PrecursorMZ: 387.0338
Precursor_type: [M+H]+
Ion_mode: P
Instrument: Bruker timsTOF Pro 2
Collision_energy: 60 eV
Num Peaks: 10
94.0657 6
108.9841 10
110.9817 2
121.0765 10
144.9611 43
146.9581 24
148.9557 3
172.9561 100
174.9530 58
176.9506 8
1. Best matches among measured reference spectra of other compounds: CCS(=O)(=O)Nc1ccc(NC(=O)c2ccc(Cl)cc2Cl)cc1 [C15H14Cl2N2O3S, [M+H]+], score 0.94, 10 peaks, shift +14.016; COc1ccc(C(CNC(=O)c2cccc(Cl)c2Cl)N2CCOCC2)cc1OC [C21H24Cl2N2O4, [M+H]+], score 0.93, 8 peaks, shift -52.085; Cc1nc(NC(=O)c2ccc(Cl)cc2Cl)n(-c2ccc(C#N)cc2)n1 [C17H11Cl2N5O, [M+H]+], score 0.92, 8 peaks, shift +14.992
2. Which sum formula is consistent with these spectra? C16H16Cl2N2O3S
3. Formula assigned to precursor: C16H17Cl2N2O3S+
4. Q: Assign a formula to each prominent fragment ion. 172.9561 C7H3Cl2O+, 144.9611 C6H3Cl2+, 121.0765 C7H9N2+, 108.9841 C6H2Cl+
5. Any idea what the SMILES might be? CCS(=O)(=O)Nc1ccc(NC(=O)c2c(Cl)cccc2Cl)cc1C
6. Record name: 2,6-dichloro-N-(4-ethanesulfonamido-3-methylphenyl)benzamide
